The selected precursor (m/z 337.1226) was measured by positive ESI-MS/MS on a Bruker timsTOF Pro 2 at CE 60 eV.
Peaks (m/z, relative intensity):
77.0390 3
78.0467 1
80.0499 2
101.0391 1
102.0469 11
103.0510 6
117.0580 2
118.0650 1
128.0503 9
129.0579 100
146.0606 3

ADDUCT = [M+H]+
FORMULA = C16H20N2O4S
SMILES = COCC1CC(OC)CN1S(=O)(=O)c1cccc2ncccc12
